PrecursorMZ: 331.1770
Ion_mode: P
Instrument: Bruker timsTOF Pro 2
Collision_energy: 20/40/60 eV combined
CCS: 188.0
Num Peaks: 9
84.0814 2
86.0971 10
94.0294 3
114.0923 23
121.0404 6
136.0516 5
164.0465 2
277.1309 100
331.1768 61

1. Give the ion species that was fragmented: [M+H]+
2. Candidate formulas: C17H22N4O3 (+1.6 ppm), C13H27FO8 (+2.2 ppm), C14H26N4O3S (-8.6 ppm), C12H20F2N8O (-9.4 ppm); 39 CHNOPSFCl formulas within 10 ppm
3. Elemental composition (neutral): C17H22N4O3
4. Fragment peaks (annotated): 277.1309 C13H17N4O3+; 136.0516 C6H6N3O+; 121.0404 C6H5N2O+; 114.0923 C6H12NO+; 86.0971 C5H12N+
5. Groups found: tertiary amine, pyridine, morpholine
6. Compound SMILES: CC1CN(C)CC(c2nc(-c3cc(OC4CCC4)ccn3)no2)O1
